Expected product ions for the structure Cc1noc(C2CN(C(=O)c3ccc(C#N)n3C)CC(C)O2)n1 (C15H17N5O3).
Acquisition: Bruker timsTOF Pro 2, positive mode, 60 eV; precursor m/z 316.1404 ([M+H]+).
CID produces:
               m/z Relative intensity
-------------------------------------
           64.0183                 16
           78.0338                 49
           83.0237                  5
          105.0453                 25
          133.0403                100
